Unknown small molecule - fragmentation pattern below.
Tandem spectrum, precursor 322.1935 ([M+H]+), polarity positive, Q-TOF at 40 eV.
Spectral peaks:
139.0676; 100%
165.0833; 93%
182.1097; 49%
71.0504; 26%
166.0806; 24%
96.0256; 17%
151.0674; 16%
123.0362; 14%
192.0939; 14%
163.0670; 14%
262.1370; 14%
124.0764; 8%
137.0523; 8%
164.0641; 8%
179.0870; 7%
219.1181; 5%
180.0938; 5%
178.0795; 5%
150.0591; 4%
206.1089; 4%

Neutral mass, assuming [M+H]+: 322.1935 - 1.0073 = 321.1862 Da.
10 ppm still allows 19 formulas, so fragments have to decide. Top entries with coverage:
C18H28NO2P +1.4 ppm, 83%
C17H24FN3O2 +3.0 ppm, 97%
C10H21F2N9O +7.8 ppm, 62%
C12H27N5O3S +8.6 ppm, 89%
Scoring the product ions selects C17H24FN3O2 (mass error +3.0 ppm, RDBE 7).
Taking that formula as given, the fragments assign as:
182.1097 C9H13FN3+, loss of C8H12O2
166.0806 C8H9FN3+, loss of C9H16O2
165.0833 C9H10FN2+, loss of C8H15NO2
139.0676 C7H8FN2+, loss of C10H17NO2
71.0504 C4H7O+, loss of C13H18FN3O
Assign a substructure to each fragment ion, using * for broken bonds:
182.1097 *N1CCN(c2cccc(F)n2)CC1
165.0833 *CCN(CC*)c1cccc(F)n1
71.0504 *OC1(*)CCC1
Formula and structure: C17H24FN3O2; CC(C)OC1(C(=O)N2CCN(c3cccc(F)n3)CC2)CCC1
